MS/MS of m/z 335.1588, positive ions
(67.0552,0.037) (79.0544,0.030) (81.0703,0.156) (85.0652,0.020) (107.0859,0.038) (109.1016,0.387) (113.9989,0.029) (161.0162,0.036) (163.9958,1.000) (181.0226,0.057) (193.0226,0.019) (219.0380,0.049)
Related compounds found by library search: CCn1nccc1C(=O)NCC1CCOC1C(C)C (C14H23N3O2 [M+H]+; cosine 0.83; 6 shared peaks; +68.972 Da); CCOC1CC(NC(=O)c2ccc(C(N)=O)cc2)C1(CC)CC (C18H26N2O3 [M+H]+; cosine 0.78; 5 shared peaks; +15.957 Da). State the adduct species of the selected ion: [M+H]+. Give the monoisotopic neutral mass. 334.1504. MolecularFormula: C15H21F3N2O3. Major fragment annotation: 219.0380 C8H6F3N2O2+; 181.0226 C5H4F3N2O2+; 163.9958 C5HF3NO2+; 109.1016 C8H13+; 81.0703 C6H9+. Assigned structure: CCOC1CC(NC(=O)c2ncoc2C(F)(F)F)C1(CC)CC. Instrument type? Bruker timsTOF Pro 2. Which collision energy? 40 eV. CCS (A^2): 170.0.
